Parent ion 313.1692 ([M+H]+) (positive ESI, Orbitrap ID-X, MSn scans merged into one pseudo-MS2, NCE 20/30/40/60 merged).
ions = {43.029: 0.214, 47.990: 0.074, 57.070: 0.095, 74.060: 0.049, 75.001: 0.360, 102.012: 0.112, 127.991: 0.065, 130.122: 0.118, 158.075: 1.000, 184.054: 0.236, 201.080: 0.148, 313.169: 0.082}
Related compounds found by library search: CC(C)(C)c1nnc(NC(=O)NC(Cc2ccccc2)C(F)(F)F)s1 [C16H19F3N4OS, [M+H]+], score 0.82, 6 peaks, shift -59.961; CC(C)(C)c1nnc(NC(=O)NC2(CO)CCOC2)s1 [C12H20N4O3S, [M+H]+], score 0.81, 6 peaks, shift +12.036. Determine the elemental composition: C14H24N4O2S. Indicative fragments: 57.070 = butyl cation. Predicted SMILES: CC1(C)CC(NC(=O)Nc2nnc(C(C)(C)C)s2)CCO1.
